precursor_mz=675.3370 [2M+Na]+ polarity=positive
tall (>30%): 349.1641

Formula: C18H22N4O2
Precursor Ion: C36H44N8NaO4+
Fragments: 349.1641 C18H22N4NaO2+
Instrument: Bruker timsTOF Pro 2
Collision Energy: 20/40/60 eV combined
Ccs: 258.8
